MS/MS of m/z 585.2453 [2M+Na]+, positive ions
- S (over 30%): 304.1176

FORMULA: C15H15N5O
FRAGMENTS: 304.1176 C15H15N5NaO+
RDBE: 11
INSTRUMENT: Bruker timsTOF Pro 2
COLLISION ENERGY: stepped 20/40/60 eV
CCS: 256.5
